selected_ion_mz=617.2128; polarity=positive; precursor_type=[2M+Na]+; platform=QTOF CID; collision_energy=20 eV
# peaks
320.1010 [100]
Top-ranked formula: C16H15N3O3
State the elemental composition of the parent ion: C32H30N6NaO6+
Determine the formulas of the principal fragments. 320.1010 C16H15N3NaO3+
